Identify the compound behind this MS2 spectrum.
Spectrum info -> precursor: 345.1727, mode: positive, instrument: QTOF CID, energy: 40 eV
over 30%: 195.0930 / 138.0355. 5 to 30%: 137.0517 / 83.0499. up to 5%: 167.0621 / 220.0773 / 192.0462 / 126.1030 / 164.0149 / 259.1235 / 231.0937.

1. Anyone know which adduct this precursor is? [M+H]+
2. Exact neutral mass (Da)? 344.1649
3. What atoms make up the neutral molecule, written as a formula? C18H21FN4O2
4. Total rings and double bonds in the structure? 10
5. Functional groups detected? amide, benzene ring, imidazole, aryl fluoride
6. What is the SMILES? CC1CC1C(=O)Nc1ccc(F)cc1C(=O)NCCCn1ccnc1
